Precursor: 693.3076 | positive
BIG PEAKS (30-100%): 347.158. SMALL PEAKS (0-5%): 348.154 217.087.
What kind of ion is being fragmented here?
[2M+H]+
Predicted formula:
C16H21F3N2O3
Which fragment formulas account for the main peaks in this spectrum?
347.158 C16H22F3N2O3+
Instrument:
Bruker timsTOF Pro 2
Which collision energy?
20 eV
CCS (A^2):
252.6
